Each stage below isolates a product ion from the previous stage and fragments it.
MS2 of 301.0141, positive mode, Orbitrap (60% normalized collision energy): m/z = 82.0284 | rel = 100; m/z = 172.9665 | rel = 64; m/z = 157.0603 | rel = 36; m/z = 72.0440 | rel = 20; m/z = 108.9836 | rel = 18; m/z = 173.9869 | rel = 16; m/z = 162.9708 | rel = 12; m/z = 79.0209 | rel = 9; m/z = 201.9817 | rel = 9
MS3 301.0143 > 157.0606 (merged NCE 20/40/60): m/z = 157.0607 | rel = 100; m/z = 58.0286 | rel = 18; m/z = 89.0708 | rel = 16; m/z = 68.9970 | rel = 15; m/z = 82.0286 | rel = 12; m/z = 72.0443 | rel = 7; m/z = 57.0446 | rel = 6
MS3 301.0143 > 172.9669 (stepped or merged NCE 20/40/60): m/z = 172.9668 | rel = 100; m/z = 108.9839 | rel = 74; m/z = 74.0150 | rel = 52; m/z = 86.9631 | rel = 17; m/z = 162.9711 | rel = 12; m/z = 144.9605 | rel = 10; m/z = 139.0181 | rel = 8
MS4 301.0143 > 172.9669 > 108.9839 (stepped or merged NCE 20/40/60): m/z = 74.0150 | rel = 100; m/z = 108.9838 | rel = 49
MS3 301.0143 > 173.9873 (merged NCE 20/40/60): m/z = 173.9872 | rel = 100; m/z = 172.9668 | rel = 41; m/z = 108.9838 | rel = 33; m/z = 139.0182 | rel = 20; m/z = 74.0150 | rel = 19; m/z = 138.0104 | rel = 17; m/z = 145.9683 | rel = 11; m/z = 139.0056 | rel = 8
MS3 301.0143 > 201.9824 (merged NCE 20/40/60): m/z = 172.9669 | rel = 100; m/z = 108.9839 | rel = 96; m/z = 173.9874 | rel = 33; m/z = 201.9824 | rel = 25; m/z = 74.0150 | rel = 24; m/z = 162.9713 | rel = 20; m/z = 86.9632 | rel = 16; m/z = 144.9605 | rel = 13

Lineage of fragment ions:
C12H11Cl2N2O3+ -(C6H2Cl2)-> C6H9N2O3+
ADDUCT	[M+H]+
FORMULA	C12H10Cl2N2O3
SMILES	Cn1c(Oc2ccc(Cl)c(Cl)c2)cc(=O)n(C)c1=O
